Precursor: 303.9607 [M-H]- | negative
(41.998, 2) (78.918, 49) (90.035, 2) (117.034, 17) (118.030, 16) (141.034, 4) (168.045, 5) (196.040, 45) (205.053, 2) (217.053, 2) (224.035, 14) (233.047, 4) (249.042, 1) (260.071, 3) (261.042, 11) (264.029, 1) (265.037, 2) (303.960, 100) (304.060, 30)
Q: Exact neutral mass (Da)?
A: 304.9688
Q: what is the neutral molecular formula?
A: C13H8BrNO3
Q: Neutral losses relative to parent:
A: BrH (hydrogen bromide) to 224.035
Q: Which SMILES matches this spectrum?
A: Oc1ccc(-c2nc3cc(O)cc(Br)c3o2)cc1
Q: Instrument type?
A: Orbitrap ID-X, MSn scans merged into one pseudo-MS2
Q: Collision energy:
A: NCE 20/40/45/60 merged
